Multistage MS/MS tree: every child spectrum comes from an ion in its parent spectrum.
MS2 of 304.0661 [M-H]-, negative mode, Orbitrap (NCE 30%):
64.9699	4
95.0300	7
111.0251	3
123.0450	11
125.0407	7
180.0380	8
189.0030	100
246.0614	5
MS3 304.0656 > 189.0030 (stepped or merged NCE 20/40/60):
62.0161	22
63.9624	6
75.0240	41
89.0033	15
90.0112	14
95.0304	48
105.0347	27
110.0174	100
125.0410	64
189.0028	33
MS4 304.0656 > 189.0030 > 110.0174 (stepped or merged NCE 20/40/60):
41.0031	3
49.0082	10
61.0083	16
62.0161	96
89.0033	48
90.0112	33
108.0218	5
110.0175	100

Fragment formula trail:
C12H15FNO5S- -(C5H9NO2)-> C7H6FO3S- -(CH3O2S)-> C6H3FO-
- What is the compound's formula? C12H16FNO5S
- Known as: 2-(N-propyl-3-fluoro-4-methoxybenzenesulfonamido)acetic acid
- Putative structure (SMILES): CCCN(CC(=O)O)S(=O)(=O)c1ccc(OC)c(F)c1
